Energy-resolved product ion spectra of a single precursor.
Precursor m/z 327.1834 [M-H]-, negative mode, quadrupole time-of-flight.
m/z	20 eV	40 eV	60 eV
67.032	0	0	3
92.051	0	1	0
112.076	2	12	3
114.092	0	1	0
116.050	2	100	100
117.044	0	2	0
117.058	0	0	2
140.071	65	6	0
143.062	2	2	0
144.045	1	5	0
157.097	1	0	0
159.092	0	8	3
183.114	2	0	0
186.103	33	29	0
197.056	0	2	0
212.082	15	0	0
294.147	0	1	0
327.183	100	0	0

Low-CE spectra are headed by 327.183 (C18H23N4O2-); high-CE spectra are headed by 116.050 (C8H6N-).
Which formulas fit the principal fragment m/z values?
212.082 C12H10N3O-; 186.103 C11H12N3-; 140.071 C7H10NO2-; 116.050 C8H6N-; 112.076 C6H10NO-
Proposed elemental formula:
C18H24N4O2
Substance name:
3-(2-hydroxycyclohexyl)-1-{1-[2-(1H-pyrazol-1-yl)phenyl]ethyl}urea
Assigned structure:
CC(NC(=O)NC1CCCCC1O)c1ccccc1-n1cccn1
